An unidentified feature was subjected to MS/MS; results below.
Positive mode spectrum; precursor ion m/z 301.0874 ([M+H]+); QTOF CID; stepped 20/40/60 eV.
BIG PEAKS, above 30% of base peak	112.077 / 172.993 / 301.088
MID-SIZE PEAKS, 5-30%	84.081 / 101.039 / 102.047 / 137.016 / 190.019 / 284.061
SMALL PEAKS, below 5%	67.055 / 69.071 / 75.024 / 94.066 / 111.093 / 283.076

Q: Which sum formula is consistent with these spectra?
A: C14H18Cl2N2O
Q: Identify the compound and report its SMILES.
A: CC(NC(=O)C1CCC(N)C1)c1cccc(Cl)c1Cl
Q: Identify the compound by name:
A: 3-amino-N-[1-(2,3-dichlorophenyl)ethyl]cyclopentane-1-carboxamide
